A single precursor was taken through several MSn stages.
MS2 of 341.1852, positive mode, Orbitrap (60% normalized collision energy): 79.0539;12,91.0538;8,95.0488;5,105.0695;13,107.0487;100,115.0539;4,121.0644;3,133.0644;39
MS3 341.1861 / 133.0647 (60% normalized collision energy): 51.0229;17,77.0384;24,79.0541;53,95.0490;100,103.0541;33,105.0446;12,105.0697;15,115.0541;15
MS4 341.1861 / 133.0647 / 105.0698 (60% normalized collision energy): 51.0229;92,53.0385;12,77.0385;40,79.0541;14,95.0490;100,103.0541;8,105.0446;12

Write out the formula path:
C20H25N2O3+, minus C11H16N2O2 gives C9H9O+, minus CO gives C8H9+
- Precursor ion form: [M+H]+
- Determine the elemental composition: C20H24N2O3
- Which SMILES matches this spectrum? c1cccc(CNC(=O)NC2c3ccccc3CC2O)c1OC(C)C
